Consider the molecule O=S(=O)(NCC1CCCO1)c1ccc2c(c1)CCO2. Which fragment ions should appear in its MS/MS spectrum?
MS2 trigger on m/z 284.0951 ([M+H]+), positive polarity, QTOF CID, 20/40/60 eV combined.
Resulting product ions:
HIGH (above 30% of base peak)	84.081 [C5H10N+], 91.055 [C7H7+], 119.049 [C8H7O+], 183.012 [C8H7O3S+]
MID (5-30%)	65.039 [C5H5+], 135.045, 284.095 [C13H18NO4S+]
LOW (below 5%)	67.054 [C5H7+], 77.039 [C6H5+], 107.050 [C7H7O+], 185.007
Ion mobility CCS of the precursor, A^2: 164.4
